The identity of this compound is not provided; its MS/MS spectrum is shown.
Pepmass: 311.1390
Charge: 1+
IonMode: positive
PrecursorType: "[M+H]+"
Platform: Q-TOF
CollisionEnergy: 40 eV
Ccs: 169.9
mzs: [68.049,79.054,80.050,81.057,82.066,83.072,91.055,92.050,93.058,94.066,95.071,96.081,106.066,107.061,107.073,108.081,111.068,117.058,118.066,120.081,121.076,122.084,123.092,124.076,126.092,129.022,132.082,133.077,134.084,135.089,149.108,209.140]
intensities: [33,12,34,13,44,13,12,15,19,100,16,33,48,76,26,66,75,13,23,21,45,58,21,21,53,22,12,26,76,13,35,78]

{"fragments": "209.140 C10H17N4O+, 122.084 C7H10N2+, 108.081 C7H10N+, 107.061 C6H7N2+, 94.066 C6H8N+", "formula": "C13H19ClN6O", "smiles": "COC1CN(CCn2cc(Cl)cn2)CC1c1cn(C)nn1"}
